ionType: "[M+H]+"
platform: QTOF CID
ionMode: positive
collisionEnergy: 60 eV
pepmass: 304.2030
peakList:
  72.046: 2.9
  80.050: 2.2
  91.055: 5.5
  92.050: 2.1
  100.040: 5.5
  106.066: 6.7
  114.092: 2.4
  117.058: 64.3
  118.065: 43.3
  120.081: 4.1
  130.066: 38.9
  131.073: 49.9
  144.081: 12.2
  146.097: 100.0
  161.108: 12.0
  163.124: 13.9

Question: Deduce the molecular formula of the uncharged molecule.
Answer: C17H25N3O2
Question: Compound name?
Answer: 4-oxo-N-propyl-4-[4-(pyridin-2-yl)piperidin-1-yl]butanamide
Question: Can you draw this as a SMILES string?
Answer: CCCNC(=O)CCC(=O)N1CCC(c2ccccn2)CC1
